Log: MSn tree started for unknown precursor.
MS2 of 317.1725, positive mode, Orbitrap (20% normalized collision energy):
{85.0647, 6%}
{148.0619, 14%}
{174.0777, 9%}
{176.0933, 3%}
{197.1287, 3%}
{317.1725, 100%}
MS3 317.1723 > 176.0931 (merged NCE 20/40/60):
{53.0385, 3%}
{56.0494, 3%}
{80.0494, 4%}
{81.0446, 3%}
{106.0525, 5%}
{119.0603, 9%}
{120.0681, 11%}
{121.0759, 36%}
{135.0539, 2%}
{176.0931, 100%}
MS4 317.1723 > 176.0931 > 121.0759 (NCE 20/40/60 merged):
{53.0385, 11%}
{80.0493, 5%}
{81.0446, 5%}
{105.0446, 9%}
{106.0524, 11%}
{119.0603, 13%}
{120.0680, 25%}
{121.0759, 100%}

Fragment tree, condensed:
C15H21N6O2+ -(C7H11NO2)-> C8H10N5+ -(CHN3)-> C7H9N2+
{"adduct": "[M+H]+", "formula": "C15H20N6O2", "smiles": "CN(C(=O)C1CCCCO1)C1CN(c2ccc3nncn3n2)C1"}
